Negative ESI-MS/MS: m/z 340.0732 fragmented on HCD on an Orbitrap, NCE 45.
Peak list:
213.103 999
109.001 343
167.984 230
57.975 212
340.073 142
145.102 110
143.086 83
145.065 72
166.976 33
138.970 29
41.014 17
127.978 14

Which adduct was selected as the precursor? [M-H]-. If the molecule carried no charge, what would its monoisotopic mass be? 341.0810. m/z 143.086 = C11H11-. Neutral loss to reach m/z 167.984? C12H12O. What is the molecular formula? C15H14F3N3OS. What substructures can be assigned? amide; benzene ring; trifluoromethyl. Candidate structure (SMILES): Cc1cc(C)cc(C2(C(=O)Nc3nnc(C(F)(F)F)s3)CC2)c1.
